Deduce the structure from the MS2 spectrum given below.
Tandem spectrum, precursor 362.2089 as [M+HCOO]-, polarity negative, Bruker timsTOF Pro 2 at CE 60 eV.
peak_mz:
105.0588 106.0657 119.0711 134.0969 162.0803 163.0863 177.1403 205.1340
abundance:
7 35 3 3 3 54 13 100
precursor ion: C19H28N3O4-
formula: C18H27N3O2
groups: amide, urea, benzene ring
smiles: c1(C)ccc(NC(=O)NC2CCCC2)cc1C(=O)N(C)C(C)C
